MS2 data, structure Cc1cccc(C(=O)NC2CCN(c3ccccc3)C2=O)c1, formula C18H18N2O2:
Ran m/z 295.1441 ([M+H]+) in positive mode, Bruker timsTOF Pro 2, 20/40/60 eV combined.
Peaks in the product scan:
91.055 Th, 0.61
119.050 Th, 1.00
132.082 Th, 0.02
160.076 Th, 0.21
277.134 Th, 0.14
295.145 Th, 0.12
